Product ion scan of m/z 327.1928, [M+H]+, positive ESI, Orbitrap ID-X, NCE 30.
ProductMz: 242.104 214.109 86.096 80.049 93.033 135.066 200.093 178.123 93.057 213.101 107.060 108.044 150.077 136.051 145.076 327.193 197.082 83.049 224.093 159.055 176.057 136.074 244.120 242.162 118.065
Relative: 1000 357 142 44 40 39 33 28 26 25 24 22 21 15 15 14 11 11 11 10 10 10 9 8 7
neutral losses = C5H11N (piperidine) to 242.104
formula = C17H22N6O
rdbe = 10
groups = tertiary amine, aniline nitrogen, piperidine, furan
smiles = Cc1nnc2ccc(NCC(c3ccco3)N3CCCCC3)nn12
